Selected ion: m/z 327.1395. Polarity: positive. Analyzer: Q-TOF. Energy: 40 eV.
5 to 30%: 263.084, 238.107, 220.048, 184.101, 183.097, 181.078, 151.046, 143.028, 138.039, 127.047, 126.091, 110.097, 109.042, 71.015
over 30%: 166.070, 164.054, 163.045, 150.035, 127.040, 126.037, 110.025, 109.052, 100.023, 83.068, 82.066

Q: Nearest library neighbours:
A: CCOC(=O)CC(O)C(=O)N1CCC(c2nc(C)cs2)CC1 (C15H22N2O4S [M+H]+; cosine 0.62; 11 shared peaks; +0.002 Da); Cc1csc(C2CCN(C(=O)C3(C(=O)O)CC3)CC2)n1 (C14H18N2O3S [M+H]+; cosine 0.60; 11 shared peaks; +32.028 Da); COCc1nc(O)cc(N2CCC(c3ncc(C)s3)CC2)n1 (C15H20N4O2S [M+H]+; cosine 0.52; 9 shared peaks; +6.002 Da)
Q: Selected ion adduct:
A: [M+H]+
Q: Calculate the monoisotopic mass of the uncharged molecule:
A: 326.1314
Q: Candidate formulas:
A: C10H17F3N6O3 (+2.5 ppm), C16H18N6S (+2.6 ppm), C9H19FN6O6 (-8.5 ppm), C17H23FO3S (-9.1 ppm), C16H15FN6O (+9.5 ppm); 53 CHNOPSFCl formulas within 10 ppm
Q: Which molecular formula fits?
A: C16H18N6S
Q: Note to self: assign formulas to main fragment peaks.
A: 166.070 C9H12NS+; 164.054 C9H10NS+; 151.046 C8H9NS+; 138.039 C7H8NS+; 109.052 C4H5N4+
Q: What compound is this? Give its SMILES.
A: CCSc1cccc(CNc2ncnc(-n3cccn3)c2N)c1
Q: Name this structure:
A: N4-{[3-(ethylsulfanyl)phenyl]methyl}-6-(1H-pyrazol-1-yl)pyrimidine-4,5-diamine
